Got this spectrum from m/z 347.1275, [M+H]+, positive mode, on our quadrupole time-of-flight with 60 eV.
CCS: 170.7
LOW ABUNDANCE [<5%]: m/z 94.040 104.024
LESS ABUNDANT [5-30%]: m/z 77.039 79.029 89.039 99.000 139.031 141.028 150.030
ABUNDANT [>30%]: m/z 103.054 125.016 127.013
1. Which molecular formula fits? C17H19ClN4O2
2. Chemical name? N2-[3-(3-chlorophenyl)-2,2-dimethylpropyl]pyrazine-2,3-dicarboxamide
3. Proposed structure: CC(C)(CNC(=O)c1nccnc1C(N)=O)Cc1cccc(Cl)c1
